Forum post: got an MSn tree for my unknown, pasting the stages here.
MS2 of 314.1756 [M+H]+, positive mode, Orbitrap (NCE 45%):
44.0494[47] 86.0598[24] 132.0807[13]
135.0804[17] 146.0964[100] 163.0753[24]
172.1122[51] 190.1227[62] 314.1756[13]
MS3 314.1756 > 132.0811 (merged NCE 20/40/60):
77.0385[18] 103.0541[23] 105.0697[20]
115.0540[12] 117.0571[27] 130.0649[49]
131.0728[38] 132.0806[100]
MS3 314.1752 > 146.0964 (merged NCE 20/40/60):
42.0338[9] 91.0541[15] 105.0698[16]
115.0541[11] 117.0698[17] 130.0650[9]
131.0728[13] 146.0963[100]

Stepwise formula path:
C19H24NO3+ -(C10H14O3)-> C9H10N+
C19H24NO3+ -(C9H12O3)-> C10H12N+
Suggest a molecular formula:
C19H23NO3
Report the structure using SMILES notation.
COc1cccc(OCC(O)CN2CCc3ccccc3C2)c1
